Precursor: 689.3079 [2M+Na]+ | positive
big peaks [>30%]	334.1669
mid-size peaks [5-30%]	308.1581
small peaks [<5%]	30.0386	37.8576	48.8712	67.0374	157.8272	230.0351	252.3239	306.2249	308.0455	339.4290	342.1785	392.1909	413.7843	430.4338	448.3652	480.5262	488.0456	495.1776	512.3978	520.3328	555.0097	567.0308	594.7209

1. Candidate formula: C19H19N5O
2. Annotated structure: CC1CCCN(C(=O)c2ccc(-n3cncn3)nc2)c2ccccc21
3. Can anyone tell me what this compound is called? 5-methyl-1-[6-(1H-1,2,4-triazol-1-yl)pyridine-3-carbonyl]-2,3,4,5-tetrahydro-1H-1-benzazepine
4. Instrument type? Bruker timsTOF Pro 2
5. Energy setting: stepped 20/40/60 eV
6. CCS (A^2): 297.9
